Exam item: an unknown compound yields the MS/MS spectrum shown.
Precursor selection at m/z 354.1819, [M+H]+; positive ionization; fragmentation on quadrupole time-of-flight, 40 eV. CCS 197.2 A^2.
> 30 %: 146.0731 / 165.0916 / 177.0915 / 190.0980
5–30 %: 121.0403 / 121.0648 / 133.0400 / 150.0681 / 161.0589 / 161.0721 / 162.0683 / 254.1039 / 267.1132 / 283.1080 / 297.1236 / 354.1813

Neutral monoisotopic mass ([M+H]+): 354.1819 - 1.0073 = 353.1746 Da
Considering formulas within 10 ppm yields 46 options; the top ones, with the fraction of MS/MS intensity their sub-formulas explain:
C13H23N9OS 0.0 ppm, 98%
C20H23N3O3 +1.9 ppm, 100%
C15H24ClN7O +4.4 ppm, 98%
C14H24N7O2P +4.9 ppm, 98%
C13H20FN9O2 +6.3 ppm, 98%
With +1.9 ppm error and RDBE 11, C20H23N3O3 fits the fragments better than the alternatives.
What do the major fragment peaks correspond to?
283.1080 C16H15N2O3+, loss of C4H9N
190.0980 C10H12N3O+, loss of C10H12O2
177.0915 C11H13O2+, loss of C9H11N3O
165.0916 C10H13O2+, loss of C10H11N3O
162.0683 C8H8N3O+, loss of C12H16O2
161.0589 C10H9O2+, loss of C10H15N3O
150.0681 C7H8N3O+, loss of C13H16O2
146.0731 C8H8N3+, loss of C12H16O3
133.0400 C7H5N2O+, loss of C13H19NO2
Solution: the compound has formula C20H23N3O3 and SMILES COc1cc2c(cc1OC)CN(c1ccc(C(=O)NC3CC3)cn1)CC2.
